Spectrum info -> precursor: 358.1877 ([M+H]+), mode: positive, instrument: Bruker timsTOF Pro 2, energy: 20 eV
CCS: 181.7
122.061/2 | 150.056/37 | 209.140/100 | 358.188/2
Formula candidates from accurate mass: C17H31Cl2F2N (+0.7 ppm), C18H23N5O3 (+0.9 ppm), C12H29Cl2N7O (-1.8 ppm), C13H32ClN5S2 (+4.6 ppm); 46 CHNOPSFCl formulas within 10 ppm
Anyone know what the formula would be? C18H23N5O3
For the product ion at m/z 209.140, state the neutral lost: C8H7NO2
What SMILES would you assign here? COC1CC(c2nc(C3CC3)n[nH]2)N(C(=O)Cn2cccc(C)c2=O)C1
